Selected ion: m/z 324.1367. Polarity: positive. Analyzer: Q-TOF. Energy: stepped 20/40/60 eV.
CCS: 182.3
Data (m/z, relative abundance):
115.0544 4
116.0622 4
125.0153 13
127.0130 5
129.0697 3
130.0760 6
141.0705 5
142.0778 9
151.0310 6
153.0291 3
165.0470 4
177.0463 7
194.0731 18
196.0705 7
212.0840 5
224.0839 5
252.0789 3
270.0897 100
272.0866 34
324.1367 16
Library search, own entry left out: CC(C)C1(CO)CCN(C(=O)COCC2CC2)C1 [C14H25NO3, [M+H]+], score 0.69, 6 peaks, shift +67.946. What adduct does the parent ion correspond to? [M+H]+. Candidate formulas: C16H14FN7 (-0.1 ppm), C9H22N7O2PS (+0.3 ppm), C17H22ClNO3 (+1.9 ppm), C12H20ClF2N5O (-9.3 ppm); 42 CHNOPSFCl formulas within 10 ppm. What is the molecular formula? C17H22ClNO3. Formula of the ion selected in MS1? C17H23ClNO3+. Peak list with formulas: 270.0897 C13H17ClNO3+; 194.0731 C11H13ClN+; 177.0463 C11H10Cl+; 151.0310 C9H8Cl+; 142.0778 C11H10+; 141.0705 C11H9+; 130.0760 C10H10+; 125.0153 C7H6Cl+. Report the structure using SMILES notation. O=C(COCC1CC1)N1CC(CO)C(c2ccc(Cl)cc2)C1.
